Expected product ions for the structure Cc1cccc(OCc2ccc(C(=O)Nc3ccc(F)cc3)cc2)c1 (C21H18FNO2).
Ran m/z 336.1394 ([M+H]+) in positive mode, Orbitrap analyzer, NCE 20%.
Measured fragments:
228.082 100 C14H11FNO+
336.139 63 C21H19FNO2+
229.090 24 C14H12FNO+
213.069 5
118.042 5 C8H6O+
